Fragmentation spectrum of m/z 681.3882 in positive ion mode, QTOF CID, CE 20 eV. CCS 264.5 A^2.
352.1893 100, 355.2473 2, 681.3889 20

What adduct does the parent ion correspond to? [2M+Na]+
Determine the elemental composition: C20H27NO3
